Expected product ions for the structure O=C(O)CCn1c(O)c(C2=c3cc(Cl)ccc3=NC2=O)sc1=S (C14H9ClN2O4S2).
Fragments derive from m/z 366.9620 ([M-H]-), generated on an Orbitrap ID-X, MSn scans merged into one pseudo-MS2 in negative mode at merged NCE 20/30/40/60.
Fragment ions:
49.0081(0.03)
50.0034(0.09)
57.9753(0.03)
73.0082(0.03)
74.0034(0.07)
92.9803(0.02)
116.9803(0.06)
143.9912(0.58)
179.9676(0.39)
207.9622(1.00)
209.9780(0.05)
235.9570(0.45)
294.9397(0.16) = C11H4ClN2O2S2-
366.9605(0.04) = C14H8ClN2O4S2-
